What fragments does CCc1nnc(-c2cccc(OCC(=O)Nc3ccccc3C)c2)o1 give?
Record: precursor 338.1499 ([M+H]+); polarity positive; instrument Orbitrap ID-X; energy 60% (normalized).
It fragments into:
mass_to_charge=120.080; h=100 | mass_to_charge=106.065; h=55 | mass_to_charge=92.049; h=54 | mass_to_charge=120.044; h=39 | mass_to_charge=175.086; h=32 | mass_to_charge=121.028; h=23 | mass_to_charge=191.081; h=21 | mass_to_charge=65.038; h=18 | mass_to_charge=104.049; h=13 | mass_to_charge=93.033; h=11 | mass_to_charge=91.054; h=10 | mass_to_charge=93.069; h=8 | mass_to_charge=147.055; h=8 | mass_to_charge=105.033; h=7 | mass_to_charge=107.072; h=6 | mass_to_charge=95.049; h=6 | mass_to_charge=110.060; h=5 | mass_to_charge=134.059; h=5 | mass_to_charge=133.028; h=4 | mass_to_charge=103.054; h=3
